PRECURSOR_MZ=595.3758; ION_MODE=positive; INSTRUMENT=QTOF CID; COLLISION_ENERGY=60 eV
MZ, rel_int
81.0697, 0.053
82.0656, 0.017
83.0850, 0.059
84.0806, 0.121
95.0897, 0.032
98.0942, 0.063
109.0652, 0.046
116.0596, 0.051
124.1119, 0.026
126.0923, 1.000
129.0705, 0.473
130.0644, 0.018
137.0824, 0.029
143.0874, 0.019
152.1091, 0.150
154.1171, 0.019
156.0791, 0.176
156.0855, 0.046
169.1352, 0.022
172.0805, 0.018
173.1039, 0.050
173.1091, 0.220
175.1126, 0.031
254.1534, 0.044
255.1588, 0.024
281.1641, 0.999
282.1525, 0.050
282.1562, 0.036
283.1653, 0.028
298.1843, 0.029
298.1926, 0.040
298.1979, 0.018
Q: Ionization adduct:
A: [2M+H]+
Q: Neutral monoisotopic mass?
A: 297.1841
Q: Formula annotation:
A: C18H23N3O
Q: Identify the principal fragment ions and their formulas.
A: 173.1091 C11H13N2+; 152.1091 C9H14NO+; 129.0705 C10H9+; 126.0923 C7H12NO+; 109.0652 C7H9O+; 84.0806 C5H10N+; 83.0850 C6H11+; 81.0697 C6H9+
Q: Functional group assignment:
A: lactam; secondary amine; nitrile; benzene ring
Q: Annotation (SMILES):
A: CC1(C)NC(=O)CCC1NC1CC(C#N)(c2ccccc2)C1
